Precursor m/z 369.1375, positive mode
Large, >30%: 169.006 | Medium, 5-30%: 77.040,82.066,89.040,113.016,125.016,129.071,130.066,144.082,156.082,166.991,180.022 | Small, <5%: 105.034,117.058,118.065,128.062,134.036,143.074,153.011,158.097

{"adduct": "[M+H]+", "neutral_mass": "368.1292", "candidate_formulas": "C16H18F2N4O4 (+1.7 ppm), C13H25ClF4N2OS (-2.7 ppm), C21H21ClN2O2 (+2.9 ppm), C12H20N10S2 (-3.1 ppm); 101 CHNOPSFCl formulas within 10 ppm", "formula": "C21H21ClN2O2", "precursor_ion": "C21H22ClN2O2+", "smiles": "O=C(O)c1cccc(Cl)c1CN1CCC(c2c[nH]c3ccccc23)CC1", "name": "3-chloro-2-{[4-(1H-indol-3-yl)piperidin-1-yl]methyl}benzoic acid", "instrument": "Bruker timsTOF Pro 2", "collision_energy": "60 eV", "ccs": "188.9"}
